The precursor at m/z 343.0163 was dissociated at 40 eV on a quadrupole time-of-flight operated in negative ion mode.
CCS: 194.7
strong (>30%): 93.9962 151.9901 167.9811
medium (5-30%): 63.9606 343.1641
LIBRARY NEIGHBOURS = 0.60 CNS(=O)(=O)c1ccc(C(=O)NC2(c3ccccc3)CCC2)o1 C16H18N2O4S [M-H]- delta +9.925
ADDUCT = [M-H]-
FORMULA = C13H13ClN2O5S
FRAGMENTS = 151.9901 C7H3ClNO-, 93.9962 CH4NO2S-, 63.9606 O2S-
SMILES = CNS(=O)(=O)c1cc(C(=O)Nc2ccc(Cl)cc2O)c(C)o1
